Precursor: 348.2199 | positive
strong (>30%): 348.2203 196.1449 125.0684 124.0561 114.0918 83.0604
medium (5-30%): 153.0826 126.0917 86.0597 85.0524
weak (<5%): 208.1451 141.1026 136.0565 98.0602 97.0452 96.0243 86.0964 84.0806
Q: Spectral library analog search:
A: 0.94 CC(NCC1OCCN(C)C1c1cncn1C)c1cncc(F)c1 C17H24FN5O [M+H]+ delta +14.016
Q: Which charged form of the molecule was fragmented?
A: [M+H]+
Q: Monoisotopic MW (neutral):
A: 347.2121
Q: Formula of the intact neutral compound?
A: C18H26FN5O
Q: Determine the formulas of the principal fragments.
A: 196.1449 C10H18N3O+, 153.0826 C8H10FN2+, 126.0917 C7H12NO+, 124.0561 C7H7FN+, 114.0918 C6H12NO+, 86.0597 C4H8NO+, 84.0806 C5H10N+, 83.0604 C4H7N2+
Q: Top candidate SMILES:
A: c1c(F)cncc1C(C)NCC1OCCN(CC)C1c1cncn1C
Q: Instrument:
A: Bruker timsTOF Pro 2
Q: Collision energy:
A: 20/40/60 eV combined
Q: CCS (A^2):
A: 178.2
